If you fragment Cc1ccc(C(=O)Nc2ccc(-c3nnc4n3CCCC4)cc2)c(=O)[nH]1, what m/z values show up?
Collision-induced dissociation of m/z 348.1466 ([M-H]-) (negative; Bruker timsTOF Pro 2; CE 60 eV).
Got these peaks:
strong (>30%): 117.046 185.110 [C12H13N2-]
medium (5-30%): 90.036 [C6H4N-] 108.047 [C6H6NO-] 156.067 [C10H8N2-] 213.118 214.118
weak (<5%): 132.080 213.121
